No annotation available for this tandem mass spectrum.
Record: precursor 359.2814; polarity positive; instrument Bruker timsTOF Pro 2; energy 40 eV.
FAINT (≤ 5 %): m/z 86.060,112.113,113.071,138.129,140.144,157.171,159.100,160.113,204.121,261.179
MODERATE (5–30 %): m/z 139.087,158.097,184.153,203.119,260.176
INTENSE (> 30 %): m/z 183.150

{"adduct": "[M+H]+", "formula": "C21H34N4O", "smiles": "CC1CCN(CCCNC(=O)NCC2CCN(c3ccccc3)C2)CC1"}
